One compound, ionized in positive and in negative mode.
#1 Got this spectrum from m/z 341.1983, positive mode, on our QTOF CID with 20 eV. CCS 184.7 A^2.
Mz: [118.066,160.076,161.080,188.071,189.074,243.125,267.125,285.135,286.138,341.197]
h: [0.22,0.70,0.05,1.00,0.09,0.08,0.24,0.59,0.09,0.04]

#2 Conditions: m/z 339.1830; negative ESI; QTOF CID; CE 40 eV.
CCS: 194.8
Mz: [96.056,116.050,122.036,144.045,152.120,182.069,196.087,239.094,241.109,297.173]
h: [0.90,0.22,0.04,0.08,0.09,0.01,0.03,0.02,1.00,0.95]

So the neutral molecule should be 340.1910 from 341.1983 as [M+H]+; 340.1903 from 339.1830 as [M-H]-.
formula: C19H24N4O2
fragments: from the [M+H]+ precursor, 285.135 C15H17N4O2+; 267.125 C15H15N4O+; 188.071 C11H10NO2+; 160.076 C10H10NO+; 118.066 C8H8N+
smiles: CC(=O)N1c2ccccc2CC1C(=O)Nc1cc(C)nn1C(C)(C)C
name: (2S)-1-acetyl-N-(1-tert-butyl-3-methyl-1H-pyrazol-5-yl)-2,3-dihydro-1H-indole-2-carboxamide
